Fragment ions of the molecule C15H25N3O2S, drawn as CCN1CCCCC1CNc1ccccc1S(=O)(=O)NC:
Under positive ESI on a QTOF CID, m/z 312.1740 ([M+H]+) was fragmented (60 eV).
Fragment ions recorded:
126.1281 = 100 <C8H16N+>
72.0813 = 81 <C4H10N+>
84.0812 = 41 <C5H10N+>
98.0968 = 35 <C6H12N+>
112.1126 = 25 <C7H14N+>
82.0655 = 13 <C5H8N+>
81.0703 = 13 <C6H9+>
79.0546 = 12 <C6H7+>
Collision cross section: 166.7
